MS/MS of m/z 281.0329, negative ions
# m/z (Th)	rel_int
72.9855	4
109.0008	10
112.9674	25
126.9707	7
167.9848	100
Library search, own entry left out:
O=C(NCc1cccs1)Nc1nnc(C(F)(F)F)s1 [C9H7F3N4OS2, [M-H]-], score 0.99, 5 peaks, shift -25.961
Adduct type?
[M-H]-
Possible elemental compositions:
C8H9F3N4O2S (+1.2 ppm), C13H6N4O4 (+4.5 ppm), C11H8F2N4OS (+5.3 ppm); 51 CHNOPSFCl formulas within 10 ppm
Proposed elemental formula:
C8H9F3N4O2S
For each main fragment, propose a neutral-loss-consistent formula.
167.9848 C3HF3N3S-
Compound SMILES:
n1nc(NC(=O)NC2CC(O)C2)sc1C(F)(F)F
Instrument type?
Bruker timsTOF Pro 2
Which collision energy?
40 eV
CCS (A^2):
153.2
